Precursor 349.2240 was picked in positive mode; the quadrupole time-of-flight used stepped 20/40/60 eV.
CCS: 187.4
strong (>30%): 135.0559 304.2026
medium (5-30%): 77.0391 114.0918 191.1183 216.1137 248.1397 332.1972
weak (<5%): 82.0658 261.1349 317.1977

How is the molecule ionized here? [M+H]+. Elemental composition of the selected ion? C18H29N4O3+. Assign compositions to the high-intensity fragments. 332.1972 C18H26N3O3+, 317.1977 C17H25N4O2+, 304.2026 C17H26N3O2+, 248.1397 C13H18N3O2+, 216.1137 C12H14N3O+, 191.1183 C11H15N2O+, 135.0559 C7H7N2O+, 114.0918 C6H12NO+. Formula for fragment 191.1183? C11H15N2O+. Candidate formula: C18H28N4O3. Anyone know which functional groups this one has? amide; methoxy; pyrrolidine; pyrazole. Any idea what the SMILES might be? COCC1(C(N)=O)CCCN1C(=O)c1cc(C2CC2)n(C(C)(C)C)n1.
